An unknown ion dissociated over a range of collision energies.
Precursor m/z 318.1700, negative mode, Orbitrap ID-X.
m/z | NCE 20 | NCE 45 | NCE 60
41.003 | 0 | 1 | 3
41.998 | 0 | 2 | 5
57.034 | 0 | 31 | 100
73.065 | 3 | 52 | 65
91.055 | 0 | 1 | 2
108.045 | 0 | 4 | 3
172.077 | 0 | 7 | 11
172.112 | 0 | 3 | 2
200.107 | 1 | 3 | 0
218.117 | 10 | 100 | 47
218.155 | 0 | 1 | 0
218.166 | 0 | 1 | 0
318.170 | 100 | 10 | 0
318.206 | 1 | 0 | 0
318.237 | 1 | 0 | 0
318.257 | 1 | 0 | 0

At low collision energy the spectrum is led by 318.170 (C18H24NO4-); at high energy, 57.034 (C3H5O-) takes over.
Question: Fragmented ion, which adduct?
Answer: [M-H]-
Question: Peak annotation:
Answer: 218.117 C13H16NO2-; 172.077 C11H10NO-; 73.065 C4H9O-; 57.034 C3H5O-
Question: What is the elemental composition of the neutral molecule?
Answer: C18H25NO4
Question: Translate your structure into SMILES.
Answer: CC(C)(C)OC(=O)N1CCC(Cc2ccccc2)(C(=O)O)CC1
